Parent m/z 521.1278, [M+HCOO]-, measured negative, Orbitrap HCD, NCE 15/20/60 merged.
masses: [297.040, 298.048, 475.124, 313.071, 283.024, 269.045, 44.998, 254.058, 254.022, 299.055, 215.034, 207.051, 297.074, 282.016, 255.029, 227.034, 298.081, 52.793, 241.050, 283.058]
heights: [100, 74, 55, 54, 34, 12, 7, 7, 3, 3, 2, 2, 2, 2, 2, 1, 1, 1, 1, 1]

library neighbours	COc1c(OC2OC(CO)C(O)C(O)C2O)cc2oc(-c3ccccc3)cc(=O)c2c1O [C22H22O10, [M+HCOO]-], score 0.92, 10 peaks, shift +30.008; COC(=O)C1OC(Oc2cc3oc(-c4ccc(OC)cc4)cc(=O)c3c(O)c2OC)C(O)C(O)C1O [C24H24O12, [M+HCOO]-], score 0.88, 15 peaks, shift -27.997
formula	C23H24O11
fragments	475.124 C23H23O11-, 313.071 C17H13O6-, 298.048 C16H10O6-, 297.040 C16H9O6-, 269.045 C15H9O5-, 254.058 C15H10O4-, 44.998 CHO2-
class	Phenylpropanoids and polyketides / Flavonoids
np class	Shikimates and Phenylpropanoids; Flavonoids; Flavones
groups	phenol, alcohol, methoxy, glycoside, benzene ring
smiles	OC1C(Oc2cc3oc(-c4ccc(OC)cc4)cc(=O)c3c(O)c2OC)OC(CO)C(O)C1O
name	linaroside
